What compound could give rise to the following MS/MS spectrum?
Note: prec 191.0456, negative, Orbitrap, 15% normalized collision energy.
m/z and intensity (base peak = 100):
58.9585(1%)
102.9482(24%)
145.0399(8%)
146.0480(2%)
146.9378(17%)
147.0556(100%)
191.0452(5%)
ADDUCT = [M-H]-
NEUTRAL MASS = 192.0535
PRECURSOR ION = C9H7N2O3-
FORMULA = C9H8N2O3
RDBE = 7
SMILES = O=C(O)Cc1ccc2[nH]c(=O)[nH]c2c1
